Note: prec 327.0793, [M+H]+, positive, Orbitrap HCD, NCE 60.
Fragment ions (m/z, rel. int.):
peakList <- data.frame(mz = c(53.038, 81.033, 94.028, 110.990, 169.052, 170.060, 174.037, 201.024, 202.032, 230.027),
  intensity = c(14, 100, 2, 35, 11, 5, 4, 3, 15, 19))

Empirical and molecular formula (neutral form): C17H14N2O3S. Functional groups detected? amide; benzene ring; furan; thiophene. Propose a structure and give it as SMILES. O=C(NCc1ccco1)c1cccc(NC(=O)c2cccs2)c1.
